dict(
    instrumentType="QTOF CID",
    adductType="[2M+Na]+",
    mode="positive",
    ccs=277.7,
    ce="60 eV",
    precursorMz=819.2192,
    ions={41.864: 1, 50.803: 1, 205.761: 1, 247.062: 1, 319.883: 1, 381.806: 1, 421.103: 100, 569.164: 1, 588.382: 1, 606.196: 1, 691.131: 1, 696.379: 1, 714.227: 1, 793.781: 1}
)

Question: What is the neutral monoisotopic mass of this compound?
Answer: 398.1146
Question: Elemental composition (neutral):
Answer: C20H19ClN4O3
Question: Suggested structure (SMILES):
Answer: O=C(c1ccc(Cl)cc1)N1CCCN(C(=O)c2ccc3[nH]c(=O)[nH]c3c2)CC1
